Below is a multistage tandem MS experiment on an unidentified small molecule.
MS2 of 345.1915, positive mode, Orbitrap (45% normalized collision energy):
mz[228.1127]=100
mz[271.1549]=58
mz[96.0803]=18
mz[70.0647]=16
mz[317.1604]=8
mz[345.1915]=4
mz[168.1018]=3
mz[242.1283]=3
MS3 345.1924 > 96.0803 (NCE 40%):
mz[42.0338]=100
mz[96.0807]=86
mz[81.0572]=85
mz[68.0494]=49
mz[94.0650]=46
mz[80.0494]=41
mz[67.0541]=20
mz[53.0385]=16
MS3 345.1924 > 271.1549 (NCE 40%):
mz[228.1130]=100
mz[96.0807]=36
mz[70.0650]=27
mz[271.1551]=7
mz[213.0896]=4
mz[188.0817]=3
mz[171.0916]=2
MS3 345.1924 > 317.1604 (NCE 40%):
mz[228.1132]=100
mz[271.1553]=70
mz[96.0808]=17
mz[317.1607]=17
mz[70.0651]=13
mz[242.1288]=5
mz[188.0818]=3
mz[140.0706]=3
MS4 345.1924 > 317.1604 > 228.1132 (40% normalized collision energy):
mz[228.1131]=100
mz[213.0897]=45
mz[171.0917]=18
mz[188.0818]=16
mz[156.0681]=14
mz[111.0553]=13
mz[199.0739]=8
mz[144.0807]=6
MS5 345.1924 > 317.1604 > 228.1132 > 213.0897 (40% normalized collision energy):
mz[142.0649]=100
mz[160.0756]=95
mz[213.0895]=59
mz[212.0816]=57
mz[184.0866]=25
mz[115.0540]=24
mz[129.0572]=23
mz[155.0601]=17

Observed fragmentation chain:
C18H25N4O3+ -(C12H15N3O3)-> C6H10N+
C18H25N4O3+ -(C3H6O2)-> C15H19N4O+
C18H25N4O3+ -(C2H4)-> C16H21N4O3+ -(C3H7NO2)-> C13H14N3O+ -(CH3)-> C12H11N3O+
adduct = [M+H]+
formula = C18H24N4O3
smiles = CCOC(=O)CN1CCC(c2nn(C)c(=O)n2-c2ccccc2)CC1
